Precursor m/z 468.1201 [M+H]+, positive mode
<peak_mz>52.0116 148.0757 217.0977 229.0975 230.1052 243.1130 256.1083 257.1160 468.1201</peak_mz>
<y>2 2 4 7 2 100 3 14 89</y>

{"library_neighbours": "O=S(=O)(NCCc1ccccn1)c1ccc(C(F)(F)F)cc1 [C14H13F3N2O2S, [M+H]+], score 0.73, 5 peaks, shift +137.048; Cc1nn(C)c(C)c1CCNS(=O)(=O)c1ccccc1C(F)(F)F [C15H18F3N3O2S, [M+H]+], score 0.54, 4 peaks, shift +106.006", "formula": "C21H20F3N3O4S", "precursor_ion": "C21H21F3N3O4S+", "fragments": "243.1130 C14H15N2O2+; 229.0975 C13H13N2O2+", "smiles": "CCOc1ccc(-c2ccc(=O)n(CCNS(=O)(=O)c3ccccc3C(F)(F)F)n2)cc1", "instrument": "Orbitrap ID-X", "collision_energy": "NCE 20"}
